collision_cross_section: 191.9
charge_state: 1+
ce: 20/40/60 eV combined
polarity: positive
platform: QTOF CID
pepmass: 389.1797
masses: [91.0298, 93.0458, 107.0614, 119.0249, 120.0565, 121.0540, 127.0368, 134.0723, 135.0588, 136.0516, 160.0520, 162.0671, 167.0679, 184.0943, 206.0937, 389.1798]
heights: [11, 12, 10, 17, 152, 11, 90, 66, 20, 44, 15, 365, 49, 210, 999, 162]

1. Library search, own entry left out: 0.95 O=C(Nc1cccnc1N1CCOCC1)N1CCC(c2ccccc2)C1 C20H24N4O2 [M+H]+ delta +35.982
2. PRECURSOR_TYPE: [M+H]+
3. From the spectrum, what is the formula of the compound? C20H22F2N4O2
4. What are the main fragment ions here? 206.0937 C10H12N3O2+, 184.0943 C10H12F2N+, 167.0679 C10H9F2+, 127.0368 C7H5F2+
5. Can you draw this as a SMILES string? Fc1cc(F)ccc1CC1CN(C(=O)Nc2cccnc2N2CCOCC2)C1
